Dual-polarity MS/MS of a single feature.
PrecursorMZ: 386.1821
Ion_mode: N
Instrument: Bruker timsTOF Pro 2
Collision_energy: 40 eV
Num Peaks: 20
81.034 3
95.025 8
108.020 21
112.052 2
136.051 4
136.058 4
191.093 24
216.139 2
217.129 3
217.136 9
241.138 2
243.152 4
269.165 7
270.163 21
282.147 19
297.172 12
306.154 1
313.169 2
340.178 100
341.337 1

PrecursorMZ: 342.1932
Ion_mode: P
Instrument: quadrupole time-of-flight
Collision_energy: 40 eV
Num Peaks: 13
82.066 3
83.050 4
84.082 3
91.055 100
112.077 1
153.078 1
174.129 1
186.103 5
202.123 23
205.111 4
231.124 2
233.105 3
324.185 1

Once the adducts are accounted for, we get 341.1839 from 386.1821 as [M+HCOO]-; 341.1859 from 342.1932 as [M+H]+.
{"formula": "C18H23N5O2", "fragments": "from the [M+HCOO]- precursor, 340.178 C18H22N5O2-; 297.172 C17H21N4O-; 217.136 C13H17N2O-; 191.093 C9H11N4O-; 108.020 C4H2N3O-", "smiles": "CC1CN(Cc2ccccc2)CC1C(=O)Nc1cnn(CC(N)=O)c1", "name": "(3S,4S)-1-benzyl-N-[1-(carbamoylmethyl)-1H-pyrazol-4-yl]-4-methylpyrrolidine-3-carboxamide"}
